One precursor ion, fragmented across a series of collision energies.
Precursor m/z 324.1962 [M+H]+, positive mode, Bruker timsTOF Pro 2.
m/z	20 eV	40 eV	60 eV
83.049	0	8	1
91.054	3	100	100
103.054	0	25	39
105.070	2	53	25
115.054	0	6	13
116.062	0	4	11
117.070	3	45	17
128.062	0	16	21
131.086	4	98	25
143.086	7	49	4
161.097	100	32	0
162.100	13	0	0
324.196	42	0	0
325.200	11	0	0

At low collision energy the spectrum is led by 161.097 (C11H13O+); at high energy, 91.054 (C7H7+) takes over.
{"formula": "C21H25NO2", "smiles": "O=C(NCCCc1ccccc1)C1(c2ccccc2)CCOCC1", "name": "4-phenyl-N-(3-phenylpropyl)oxane-4-carboxamide"}
